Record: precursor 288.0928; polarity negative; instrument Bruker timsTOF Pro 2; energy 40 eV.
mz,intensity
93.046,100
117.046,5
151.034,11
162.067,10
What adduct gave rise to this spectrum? [M-H]-
What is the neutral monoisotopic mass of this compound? 289.0997
What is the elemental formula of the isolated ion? C13H14N5OS-
Exercise: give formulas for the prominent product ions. 162.067 C8H8N3O-; 151.034 C7H7N2S-; 93.046 C5H5N2-
Give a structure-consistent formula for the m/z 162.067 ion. C8H8N3O-
What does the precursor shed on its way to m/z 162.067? C5H6N2S
Composition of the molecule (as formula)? C13H15N5OS
What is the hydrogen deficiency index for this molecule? 9
What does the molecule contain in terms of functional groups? amide; aniline nitrogen; thiazole
Identify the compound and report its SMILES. Cc1cc(C(=O)NC2CCc3nc(N)sc3C2)cnn1
